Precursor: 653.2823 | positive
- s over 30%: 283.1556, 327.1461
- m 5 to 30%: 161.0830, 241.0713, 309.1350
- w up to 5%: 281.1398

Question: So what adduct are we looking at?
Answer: [2M+H]+
Question: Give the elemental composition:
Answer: C17H18N4O3
Question: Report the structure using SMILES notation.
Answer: N(C(=O)C1(C(=O)O)CC2(CCC2)C1)c1cccc(-c2nnc[nH]2)c1
Question: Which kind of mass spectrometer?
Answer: Bruker timsTOF Pro 2
Question: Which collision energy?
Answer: 40 eV
Question: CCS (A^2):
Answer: 252.9
